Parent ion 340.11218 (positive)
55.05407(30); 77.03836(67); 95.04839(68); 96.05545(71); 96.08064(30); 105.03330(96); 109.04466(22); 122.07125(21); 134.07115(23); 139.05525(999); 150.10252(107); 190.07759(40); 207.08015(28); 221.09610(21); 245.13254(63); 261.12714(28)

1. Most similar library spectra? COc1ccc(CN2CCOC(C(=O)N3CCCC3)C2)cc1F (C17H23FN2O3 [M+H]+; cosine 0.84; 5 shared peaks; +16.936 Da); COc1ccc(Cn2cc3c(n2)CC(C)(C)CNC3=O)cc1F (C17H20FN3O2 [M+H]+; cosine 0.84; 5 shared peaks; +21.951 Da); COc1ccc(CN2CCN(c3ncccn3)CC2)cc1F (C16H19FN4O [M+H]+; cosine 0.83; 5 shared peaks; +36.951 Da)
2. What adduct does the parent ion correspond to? [M+H]+
3. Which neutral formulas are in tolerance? C15H18FN3O3S (-1.1 ppm), C7H20ClF2N7O2S (-2.0 ppm), C16H22NO3PS (-2.6 ppm), C16H19FNO4P (+3.9 ppm), C12H19F2N3O4S (-4.5 ppm); 38 CHNOPSFCl formulas within 5 ppm
4. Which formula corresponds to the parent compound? C15H18FN3O3S
5. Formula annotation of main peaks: 139.05525 C8H8FO+, 105.03330 C7H5O+, 96.05545 C4H6N3+, 77.03836 C6H5+
6. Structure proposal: COc1ccc(CS(=O)(=O)c2nnc3n2CCCCC3)cc1F
7. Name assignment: 3-[(3-fluoro-4-methoxyphenyl)methanesulfonyl]-5H,6H,7H,8H,9H-[1,2,4]triazolo[4,3-a]azepine
8. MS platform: Orbitrap ID-X
9. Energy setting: 60% (normalized)
